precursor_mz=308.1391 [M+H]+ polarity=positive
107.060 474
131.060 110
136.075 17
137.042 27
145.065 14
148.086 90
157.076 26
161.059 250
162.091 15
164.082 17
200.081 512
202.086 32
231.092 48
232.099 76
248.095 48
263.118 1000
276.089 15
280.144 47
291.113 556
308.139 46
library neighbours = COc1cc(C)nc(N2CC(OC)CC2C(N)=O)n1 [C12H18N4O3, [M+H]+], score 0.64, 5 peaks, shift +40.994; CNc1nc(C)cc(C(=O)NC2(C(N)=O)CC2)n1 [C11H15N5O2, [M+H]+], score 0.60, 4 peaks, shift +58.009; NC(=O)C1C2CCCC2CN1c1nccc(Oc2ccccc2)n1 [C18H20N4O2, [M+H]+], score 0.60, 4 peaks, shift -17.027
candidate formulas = C18H17N3O2 (-0.8 ppm), C10H21N5O4S (+1.3 ppm), C13H18ClN7 (+2.0 ppm); 16 CHNOPSFCl formulas within 5 ppm
formula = C18H17N3O2
smiles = COc1ccc(C2Nc3ccccc3NC3=C2C(=O)NC3)cc1
instrument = Orbitrap ID-X
collision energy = NCE 30%
